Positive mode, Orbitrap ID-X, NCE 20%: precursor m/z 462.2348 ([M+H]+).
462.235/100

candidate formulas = C28H29F2N3O (-0.7 ppm), C24H36N3O2PS (+2.0 ppm), C15H28F5N9O2 (-2.4 ppm), C21H42Cl2FNO2S (-4.8 ppm); 72 CHNOPSFCl formulas within 5 ppm
formula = C28H29F2N3O
rdbe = 15
